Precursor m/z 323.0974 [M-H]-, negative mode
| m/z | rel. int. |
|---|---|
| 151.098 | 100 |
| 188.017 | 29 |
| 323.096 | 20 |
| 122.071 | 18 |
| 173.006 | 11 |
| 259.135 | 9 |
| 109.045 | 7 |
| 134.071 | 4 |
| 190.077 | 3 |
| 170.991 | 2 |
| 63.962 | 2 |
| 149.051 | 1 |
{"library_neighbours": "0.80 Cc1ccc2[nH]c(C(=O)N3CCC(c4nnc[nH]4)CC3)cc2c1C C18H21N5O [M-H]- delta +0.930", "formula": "C14H17FN4O2S", "smiles": "Cc1nc(C2CCCN2S(=O)(=O)Cc2cccc(F)c2)n[nH]1", "name": "3-{1-[(3-FLUOROPHENYL)METHANESULFONYL]PYRROLIDIN-2-YL}-5-METHYL-4H-1,2,4-TRIAZOLE", "instrument": "Orbitrap ID-X", "collision_energy": "20% (normalized)"}
